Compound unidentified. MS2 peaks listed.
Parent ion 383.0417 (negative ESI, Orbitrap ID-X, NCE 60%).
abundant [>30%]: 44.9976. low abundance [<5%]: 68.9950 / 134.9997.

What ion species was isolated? [M+HCOO]-
Theoretical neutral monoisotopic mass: 338.0434
Assign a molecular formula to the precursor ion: C17H11ClF3N2O3-
Based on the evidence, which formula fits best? C16H10ClF3N2O
Q: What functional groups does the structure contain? ketone; benzene ring; pyridine; imidazole; trifluoromethyl; aryl chloride
Enter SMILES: O=C(c1nc(Cc2ccc(Cl)cc2)n2ccccc12)C(F)(F)F
